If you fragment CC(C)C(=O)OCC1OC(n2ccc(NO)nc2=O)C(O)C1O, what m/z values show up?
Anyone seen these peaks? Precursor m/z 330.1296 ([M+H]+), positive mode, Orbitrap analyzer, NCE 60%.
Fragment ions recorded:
[128.0453 <100%> "C4H6N3O2+"; 82.0398 <27%> "C3H4N3+"; 111.0426 <12%> "C4H5N3O+"; 110.0348 <10%> "C4H4N3O+"; 55.0290 <3%>; 83.0476 <2%> "C3H5N3+"]
